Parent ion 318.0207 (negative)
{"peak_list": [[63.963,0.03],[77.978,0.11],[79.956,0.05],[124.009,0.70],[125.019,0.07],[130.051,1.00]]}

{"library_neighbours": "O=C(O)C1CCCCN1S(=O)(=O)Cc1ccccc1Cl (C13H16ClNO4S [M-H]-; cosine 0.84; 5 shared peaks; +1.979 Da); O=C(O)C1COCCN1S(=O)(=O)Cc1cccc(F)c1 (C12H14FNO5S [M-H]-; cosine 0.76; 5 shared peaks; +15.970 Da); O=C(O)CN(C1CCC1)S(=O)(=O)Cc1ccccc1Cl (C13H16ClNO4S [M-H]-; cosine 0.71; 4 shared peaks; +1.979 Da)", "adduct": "[M-H]-", "candidate_formulas": "C12H14ClNO5S (-0.5 ppm), C8H10ClF4N5S (-0.6 ppm), C10H11Cl2F4N3 (+4.3 ppm), C15H6N5O2P (+6.5 ppm); 78 CHNOPSFCl formulas within 10 ppm", "formula": "C12H14ClNO5S", "fragments": "130.051 C5H8NO3-; 124.009 C2H6NO3S-; 77.978 CH2O2S-", "groups": "carboxylic acid; sulfonamide; benzene ring; morpholine; aryl chloride", "smiles": "O=C(O)C1COCCN1S(=O)(=O)Cc1ccccc1Cl", "name": "4-[(2-chlorophenyl)methanesulfonyl]morpholine-3-carboxylic acid", "instrument": "Bruker timsTOF Pro 2", "collision_energy": "60 eV", "ccs": "165.3"}
